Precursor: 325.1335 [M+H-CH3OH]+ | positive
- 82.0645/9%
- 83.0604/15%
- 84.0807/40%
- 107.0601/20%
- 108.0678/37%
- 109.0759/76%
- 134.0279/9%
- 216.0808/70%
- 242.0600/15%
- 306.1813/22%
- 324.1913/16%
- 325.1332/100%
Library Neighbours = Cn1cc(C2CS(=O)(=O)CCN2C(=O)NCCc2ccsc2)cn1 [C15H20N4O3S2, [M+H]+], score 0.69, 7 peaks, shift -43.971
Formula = C15H24N4O4S
Smiles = O=S1(=O)CCN(C(=O)NCC2(OC)CCC2)C(c2cnn(C)c2)C1
Instrument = Bruker timsTOF Pro 2
Collision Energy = 20/40/60 eV combined
Ccs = 175.9
